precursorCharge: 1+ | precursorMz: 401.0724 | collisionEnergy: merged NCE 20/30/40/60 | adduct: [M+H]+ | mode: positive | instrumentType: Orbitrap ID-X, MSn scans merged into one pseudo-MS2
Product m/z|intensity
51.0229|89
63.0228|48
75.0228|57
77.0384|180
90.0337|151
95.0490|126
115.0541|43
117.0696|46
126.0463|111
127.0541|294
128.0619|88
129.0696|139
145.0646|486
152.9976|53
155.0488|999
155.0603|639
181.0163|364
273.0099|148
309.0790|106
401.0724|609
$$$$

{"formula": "C20H17ClN2O3S", "smiles": "O=C(Nc1ccc(Cl)c(N2CCCS2(=O)=O)c1)c1cccc2ccccc12"}
